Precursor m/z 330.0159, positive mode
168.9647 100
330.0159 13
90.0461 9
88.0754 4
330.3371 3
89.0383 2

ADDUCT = [M+H]+
FORMULA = C13H16BrNO2S
PRECURSOR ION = C13H17BrNO2S+
FRAGMENTS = 168.9647 C7H6Br+; 90.0461 C7H6+; 88.0754 C4H10NO+
SMILES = O=C(CSCc1ccc(Br)cc1)N1CCOCC1
INSTRUMENT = Orbitrap ID-X
COLLISION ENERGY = NCE 20/30/60 merged
